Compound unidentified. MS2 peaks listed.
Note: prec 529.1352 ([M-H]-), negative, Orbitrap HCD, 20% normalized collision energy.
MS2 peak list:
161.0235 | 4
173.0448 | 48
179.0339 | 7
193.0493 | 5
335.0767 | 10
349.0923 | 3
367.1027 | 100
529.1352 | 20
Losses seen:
C9H6O3 (a caffeoyl unit) to 367.1027
Identify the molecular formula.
C26H26O12
Identify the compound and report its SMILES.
COc1cc(C=CC(=O)OC2CC(O)(C(=O)O)CC(O)C2OC(=O)C=Cc2ccc(O)c(O)c2)ccc1O
Exam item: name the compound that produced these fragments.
4-Caffeoyl-5-feruloylquinic acid
Which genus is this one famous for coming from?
Coffea
